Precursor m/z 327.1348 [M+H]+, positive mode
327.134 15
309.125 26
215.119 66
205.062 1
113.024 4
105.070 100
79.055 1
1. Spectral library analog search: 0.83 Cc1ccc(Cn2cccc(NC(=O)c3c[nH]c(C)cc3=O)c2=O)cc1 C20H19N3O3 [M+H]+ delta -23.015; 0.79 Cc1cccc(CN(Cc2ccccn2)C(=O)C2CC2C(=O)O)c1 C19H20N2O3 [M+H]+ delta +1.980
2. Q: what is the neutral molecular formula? C18H18N2O4
3. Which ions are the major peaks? 309.125 C18H17N2O3+, 215.119 C13H15N2O+, 113.024 C5H5O3+, 105.070 C8H9+
4. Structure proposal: Cc1ccc(Cn2cccc(NC(=O)C3CC3C(=O)O)c2=O)cc1
5. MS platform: Bruker timsTOF Pro 2
6. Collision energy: 20 eV
7. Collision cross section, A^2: 178.5
